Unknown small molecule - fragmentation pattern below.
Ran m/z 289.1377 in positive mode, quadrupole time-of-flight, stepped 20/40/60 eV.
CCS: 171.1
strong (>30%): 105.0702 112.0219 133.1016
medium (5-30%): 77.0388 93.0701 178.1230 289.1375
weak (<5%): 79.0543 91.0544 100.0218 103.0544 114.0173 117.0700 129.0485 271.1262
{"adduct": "[M+H]+", "formula": "C16H20N2OS", "rdbe": "8", "groups": "amide; benzene ring; thiazole", "smiles": "Cc1ccc(C(C)(C)C(=O)NCCc2nccs2)cc1"}
